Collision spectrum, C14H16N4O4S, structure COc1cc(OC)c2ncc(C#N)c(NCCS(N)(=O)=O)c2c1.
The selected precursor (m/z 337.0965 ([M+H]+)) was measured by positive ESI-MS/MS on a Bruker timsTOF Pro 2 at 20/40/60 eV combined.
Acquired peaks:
+++ (above 30% of base peak): 242.0928	337.0969. ++ (5-30%): 156.0567	200.0585	210.0662	211.0739	213.0565	226.0623	227.0698	228.0794	241.0874	256.1085.
CCS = 175.3
